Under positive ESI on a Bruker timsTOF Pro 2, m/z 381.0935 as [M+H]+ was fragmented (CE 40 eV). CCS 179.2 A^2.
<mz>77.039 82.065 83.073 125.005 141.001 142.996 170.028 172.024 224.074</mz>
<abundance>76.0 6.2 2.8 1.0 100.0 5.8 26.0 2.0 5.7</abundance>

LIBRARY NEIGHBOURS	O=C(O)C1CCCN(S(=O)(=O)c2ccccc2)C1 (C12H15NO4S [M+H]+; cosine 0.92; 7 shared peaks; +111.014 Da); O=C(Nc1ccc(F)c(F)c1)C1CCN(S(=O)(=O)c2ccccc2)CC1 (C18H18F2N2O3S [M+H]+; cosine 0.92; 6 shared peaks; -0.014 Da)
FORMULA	C17H20N2O4S2
SMILES	O=S(=O)(NC1CCN(S(=O)(=O)c2ccccc2)CC1)c1ccccc1
